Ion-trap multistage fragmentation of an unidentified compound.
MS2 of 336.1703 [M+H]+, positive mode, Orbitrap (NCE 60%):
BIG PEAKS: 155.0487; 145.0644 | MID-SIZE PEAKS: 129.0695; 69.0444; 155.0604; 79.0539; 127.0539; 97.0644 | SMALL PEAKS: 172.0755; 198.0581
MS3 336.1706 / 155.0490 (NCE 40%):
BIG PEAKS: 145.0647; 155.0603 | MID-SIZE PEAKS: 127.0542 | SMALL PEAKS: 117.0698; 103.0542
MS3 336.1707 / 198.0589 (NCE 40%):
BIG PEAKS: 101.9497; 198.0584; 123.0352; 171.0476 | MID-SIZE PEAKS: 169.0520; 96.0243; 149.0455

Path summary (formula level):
C20H22N3O2+, minus C9H15N3O gives C11H7O+
{"formula": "C20H21N3O2", "smiles": "n1ccn(CC2CC(O)C(NC(=O)c3ccc4ccccc4c3)C2)c1"}
